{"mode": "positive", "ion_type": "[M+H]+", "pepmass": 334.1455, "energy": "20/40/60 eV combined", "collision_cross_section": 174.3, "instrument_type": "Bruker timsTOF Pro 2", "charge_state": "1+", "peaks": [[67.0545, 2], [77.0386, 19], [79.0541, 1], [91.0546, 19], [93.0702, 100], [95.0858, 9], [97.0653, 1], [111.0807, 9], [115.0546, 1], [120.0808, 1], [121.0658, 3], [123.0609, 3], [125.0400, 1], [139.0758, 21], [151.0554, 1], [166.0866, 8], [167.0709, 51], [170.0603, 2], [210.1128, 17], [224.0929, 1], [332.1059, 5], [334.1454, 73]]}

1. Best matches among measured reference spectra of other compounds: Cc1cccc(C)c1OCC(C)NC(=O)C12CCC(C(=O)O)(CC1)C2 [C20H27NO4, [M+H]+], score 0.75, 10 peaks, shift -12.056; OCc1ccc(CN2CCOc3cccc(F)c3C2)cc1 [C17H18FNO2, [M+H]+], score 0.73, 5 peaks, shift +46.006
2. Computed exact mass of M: 333.1376
3. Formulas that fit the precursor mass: C18H20FNO4 (+1.8 ppm), C15H25Cl2N3O (+2.3 ppm), C13H20F5NO3 (+5.7 ppm); 51 CHNOPSFCl formulas within 10 ppm
4. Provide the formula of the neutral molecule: C18H20FNO4
5. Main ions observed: 139.0758 C8H11O2+, 93.0702 C7H9+, 91.0546 C7H7+
6. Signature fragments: 91.0546 = benzyl/tropylium, 77.0386 = phenyl
7. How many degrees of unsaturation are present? 9
8. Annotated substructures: carboxylic acid; amide; benzene ring; aryl fluoride
9. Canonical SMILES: O=C(O)C12CCC(C(=O)N3CCOc4cccc(F)c4C3)(CC1)C2
